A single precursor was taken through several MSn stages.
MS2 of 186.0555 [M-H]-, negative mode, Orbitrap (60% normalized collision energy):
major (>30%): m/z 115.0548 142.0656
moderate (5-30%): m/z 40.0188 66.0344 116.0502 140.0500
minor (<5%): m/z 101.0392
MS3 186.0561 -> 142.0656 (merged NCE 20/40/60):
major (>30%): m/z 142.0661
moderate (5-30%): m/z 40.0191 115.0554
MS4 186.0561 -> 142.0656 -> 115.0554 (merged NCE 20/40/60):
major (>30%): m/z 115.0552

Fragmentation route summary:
C11H8NO2- -(CO2)-> C10H8N- -(CHN)-> C9H7-
formula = C11H9NO2
smiles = O=C(O)c1ccc(-c2ccccc2)[nH]1
